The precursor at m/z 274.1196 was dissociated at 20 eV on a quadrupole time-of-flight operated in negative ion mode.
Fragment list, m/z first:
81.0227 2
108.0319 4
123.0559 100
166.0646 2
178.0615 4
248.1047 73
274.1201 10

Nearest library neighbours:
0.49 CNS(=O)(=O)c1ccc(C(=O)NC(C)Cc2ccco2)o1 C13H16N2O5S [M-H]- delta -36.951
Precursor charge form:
[M-H]-
Monoisotopic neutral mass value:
275.1270
Possible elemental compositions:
C14H17N3O3 (-0.4 ppm), C14H20ClF2N (+6.0 ppm), C12H22NO4P (-6.4 ppm), C12H14FN7 (-9.4 ppm); 17 CHNOPSFCl formulas within 10 ppm
Which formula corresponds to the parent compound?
C14H17N3O3
Annotation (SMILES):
C#CC1(O)CCN(C(=O)Nc2ccnc(OC)c2)CC1
